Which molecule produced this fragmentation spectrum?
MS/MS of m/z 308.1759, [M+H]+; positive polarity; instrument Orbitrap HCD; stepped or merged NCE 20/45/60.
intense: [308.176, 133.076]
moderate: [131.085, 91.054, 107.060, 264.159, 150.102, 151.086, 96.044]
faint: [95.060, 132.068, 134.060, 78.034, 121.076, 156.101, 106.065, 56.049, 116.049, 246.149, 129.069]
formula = C19H21N3O
smiles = O=C(NC1CN(c2ccccn2)C1)C1CCCc2ccccc21
name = N-[1-(pyridin-2-yl)azetidin-3-yl]-1,2,3,4-tetrahydronaphthalene-1-carboxamide
